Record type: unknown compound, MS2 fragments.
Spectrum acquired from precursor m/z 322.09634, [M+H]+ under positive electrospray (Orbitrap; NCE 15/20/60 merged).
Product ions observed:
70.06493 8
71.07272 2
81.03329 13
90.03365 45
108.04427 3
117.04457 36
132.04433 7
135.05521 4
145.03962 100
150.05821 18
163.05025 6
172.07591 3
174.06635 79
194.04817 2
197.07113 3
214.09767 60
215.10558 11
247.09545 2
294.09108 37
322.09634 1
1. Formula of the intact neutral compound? C13H15N5O3S
2. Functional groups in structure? amide, benzene ring, pyrrolidine
3. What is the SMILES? CS(=O)(=O)C1CCN(C(=O)c2ccccc2-n2cnnn2)C1
4. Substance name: 1-[2-(3-methanesulfonylpyrrolidine-1-carbonyl)phenyl]-1H-1,2,3,4-tetrazole
